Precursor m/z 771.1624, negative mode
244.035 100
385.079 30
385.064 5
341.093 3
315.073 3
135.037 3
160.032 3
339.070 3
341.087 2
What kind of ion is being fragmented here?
[2M-H]-
Which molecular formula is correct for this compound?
C18H15FN4O3S
double_bond_equivalents:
13
Instrument:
Bruker timsTOF Pro 2
CE:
60 eV
Collision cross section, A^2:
255.3
